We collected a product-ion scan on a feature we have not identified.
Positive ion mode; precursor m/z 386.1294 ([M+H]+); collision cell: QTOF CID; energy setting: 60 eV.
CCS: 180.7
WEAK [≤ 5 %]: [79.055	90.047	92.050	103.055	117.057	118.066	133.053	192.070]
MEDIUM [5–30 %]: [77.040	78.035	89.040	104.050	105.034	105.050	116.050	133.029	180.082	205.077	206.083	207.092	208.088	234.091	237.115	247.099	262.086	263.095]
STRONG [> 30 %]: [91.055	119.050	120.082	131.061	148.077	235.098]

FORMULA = C18H19N5O3S
SMILES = CCn1c(-c2ccccn2)nnc1S(=O)(=O)Cc1cccc(C(=O)NC)c1
